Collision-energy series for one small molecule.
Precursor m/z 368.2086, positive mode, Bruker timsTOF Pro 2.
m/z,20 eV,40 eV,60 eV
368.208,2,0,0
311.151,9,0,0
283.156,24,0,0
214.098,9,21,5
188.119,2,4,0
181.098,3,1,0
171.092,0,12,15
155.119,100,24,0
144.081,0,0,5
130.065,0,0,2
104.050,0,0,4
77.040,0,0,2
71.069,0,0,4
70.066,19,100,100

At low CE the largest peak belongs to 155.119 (C8H15N2O+); by high CE, 70.066 (C4H8N+) is largest.
{"adduct": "[M+H]+", "fragments": "283.156 C16H19N4O+, 214.098 C12H12N3O+, 171.092 C11H11N2+, 155.119 C8H15N2O+, 70.066 C4H8N+", "formula": "C20H25N5O2", "smiles": "O=C(NC1CC1)C1CCCN1C(=O)NCCc1cnn(-c2ccccc2)c1"}
